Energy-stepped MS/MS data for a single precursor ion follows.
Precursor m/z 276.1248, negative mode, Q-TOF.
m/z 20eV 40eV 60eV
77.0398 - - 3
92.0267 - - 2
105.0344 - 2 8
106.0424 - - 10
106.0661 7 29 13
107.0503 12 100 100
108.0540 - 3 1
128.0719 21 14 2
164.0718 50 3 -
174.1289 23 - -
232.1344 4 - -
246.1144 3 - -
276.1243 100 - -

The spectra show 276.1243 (C15H18NO4-) as the strongest signal at low energy, with 107.0503 (C7H7O-) taking its place at high energy.
Adduct	[M-H]-
Fragments	174.1289 C12H16N-, 164.0718 C9H10NO2-, 128.0719 C6H10NO2-, 107.0503 C7H7O-, 106.0661 C7H8N-, 106.0424 C7H6O-
Formula	C15H19NO4
Smiles	Cc1ccc(OCC(=O)N2CCC(C)(C(=O)O)C2)cc1
